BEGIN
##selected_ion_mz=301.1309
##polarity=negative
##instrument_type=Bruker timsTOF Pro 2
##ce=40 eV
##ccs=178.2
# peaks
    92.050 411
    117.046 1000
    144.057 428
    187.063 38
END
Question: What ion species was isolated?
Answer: [M-H]-
Question: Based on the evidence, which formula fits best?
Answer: C15H18N4O3
Question: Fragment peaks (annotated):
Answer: 187.063 C9H7N4O-, 144.057 C8H6N3-, 92.050 C6H6N-
Question: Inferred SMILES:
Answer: CCC(C)(CC(=O)O)NC(=O)c1cnn(-c2ccccc2)n1
